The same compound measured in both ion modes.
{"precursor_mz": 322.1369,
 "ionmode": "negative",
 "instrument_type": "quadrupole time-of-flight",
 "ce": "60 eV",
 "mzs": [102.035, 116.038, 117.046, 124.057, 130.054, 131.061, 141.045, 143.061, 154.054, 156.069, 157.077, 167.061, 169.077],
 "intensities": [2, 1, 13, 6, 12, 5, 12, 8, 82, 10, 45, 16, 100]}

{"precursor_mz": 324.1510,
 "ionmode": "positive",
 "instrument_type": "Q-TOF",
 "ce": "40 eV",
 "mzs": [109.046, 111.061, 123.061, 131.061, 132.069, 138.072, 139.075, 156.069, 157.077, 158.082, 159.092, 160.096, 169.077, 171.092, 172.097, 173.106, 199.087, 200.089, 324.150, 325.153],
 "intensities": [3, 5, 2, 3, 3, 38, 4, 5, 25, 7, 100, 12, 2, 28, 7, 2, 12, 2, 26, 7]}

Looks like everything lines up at 323.1442 from 322.1369 as [M-H]-, 323.1437 from 324.1510 as [M+H]+ neutral.
1. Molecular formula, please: C19H18FN3O
2. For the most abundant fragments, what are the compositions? from the [M-H]- precursor, 169.077 C11H9N2-; 167.061 C11H7N2-; 157.077 C10H9N2-; 154.054 C10H6N2-; 117.046 C7H5N2-
3. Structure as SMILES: Cc1c(F)cccc1NC(=O)Cn1c(C2CC2)nc2ccccc21
4. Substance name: 2-(2-cyclopropyl-1H-1,3-benzodiazol-1-yl)-N-(3-fluoro-2-methylphenyl)acetamide
